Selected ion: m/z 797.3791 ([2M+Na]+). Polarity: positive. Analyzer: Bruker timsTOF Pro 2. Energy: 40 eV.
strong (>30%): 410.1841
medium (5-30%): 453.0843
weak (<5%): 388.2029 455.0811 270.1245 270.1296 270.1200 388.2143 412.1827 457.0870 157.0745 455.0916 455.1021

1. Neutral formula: C24H25N3O2
2. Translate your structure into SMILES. O=C(NC1CC1c1ccccc1)C1CCOC1c1cnn(Cc2ccccc2)c1
